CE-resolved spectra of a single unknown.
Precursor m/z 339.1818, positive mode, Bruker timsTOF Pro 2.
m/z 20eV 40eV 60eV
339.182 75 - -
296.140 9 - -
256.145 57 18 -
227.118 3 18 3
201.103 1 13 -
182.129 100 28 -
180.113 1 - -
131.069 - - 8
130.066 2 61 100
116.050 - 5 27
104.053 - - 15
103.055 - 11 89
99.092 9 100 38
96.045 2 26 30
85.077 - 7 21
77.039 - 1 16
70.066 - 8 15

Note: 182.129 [C9H16N3O+] is the top peak at low CE, replaced by 130.066 [C9H8N+] once the energy is high.
Adduct	[M+H]+
Fragments	256.145 C15H18N3O+; 227.118 C14H15N2O+; 201.103 C12H13N2O+; 182.129 C9H16N3O+; 130.066 C9H8N+; 116.050 C8H6N+; 103.055 C8H7+; 99.092 C5H11N2+
Formula	C19H22N4O2
Smiles	Cc1cc(CN2CCN(C(=O)CCc3ccc(C#N)cc3)CC2)on1
